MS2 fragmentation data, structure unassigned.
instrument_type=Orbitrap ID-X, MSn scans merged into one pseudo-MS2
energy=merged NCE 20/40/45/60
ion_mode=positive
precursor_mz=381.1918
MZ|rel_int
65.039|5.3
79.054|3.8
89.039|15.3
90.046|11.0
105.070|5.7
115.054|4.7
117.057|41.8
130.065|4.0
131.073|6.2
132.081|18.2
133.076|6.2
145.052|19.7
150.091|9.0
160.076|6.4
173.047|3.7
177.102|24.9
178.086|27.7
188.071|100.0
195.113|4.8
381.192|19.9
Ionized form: [M+H]+. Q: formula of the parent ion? C21H25N4O3+. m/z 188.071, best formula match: C11H10NO2+. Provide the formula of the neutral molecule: C21H24N4O3. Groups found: amide, lactam, benzene ring, pyridine, morpholine. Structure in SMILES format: CC1(C)C(=O)Nc2cc(C(=O)NCc3cccc(N4CCOCC4)n3)ccc21.
